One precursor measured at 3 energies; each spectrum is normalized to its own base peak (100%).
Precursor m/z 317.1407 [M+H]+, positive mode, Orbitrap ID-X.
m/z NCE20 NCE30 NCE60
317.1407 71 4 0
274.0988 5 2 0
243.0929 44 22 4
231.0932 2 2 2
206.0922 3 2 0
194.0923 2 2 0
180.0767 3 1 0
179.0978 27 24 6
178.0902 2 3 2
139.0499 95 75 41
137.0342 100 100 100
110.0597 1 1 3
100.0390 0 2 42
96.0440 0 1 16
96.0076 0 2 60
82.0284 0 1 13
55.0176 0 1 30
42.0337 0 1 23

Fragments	179.0978 C10H12FN2+, 139.0499 C6H7N2O2+, 137.0342 C6H5N2O2+, 96.0440 C5H6NO+, 82.0284 C4H4NO+, 55.0176 C3H3O+, 42.0337 C2H4N+
Formula	C16H17FN4O2
Name	5-[4-(2-FLUOROPHENYL)PIPERAZINE-1-CARBONYL]-2-METHOXYPYRIMIDINE
Smiles	COc1ncc(C(=O)N2CCN(c3ccccc3F)CC2)cn1
